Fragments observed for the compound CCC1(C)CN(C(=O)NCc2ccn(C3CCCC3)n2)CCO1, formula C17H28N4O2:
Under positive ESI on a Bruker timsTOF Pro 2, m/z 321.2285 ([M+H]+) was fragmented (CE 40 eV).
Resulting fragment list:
strong (>30%): 81.045 149.108
medium (5-30%): 130.123
weak (<5%): 70.030 83.061 87.081 124.051 156.102
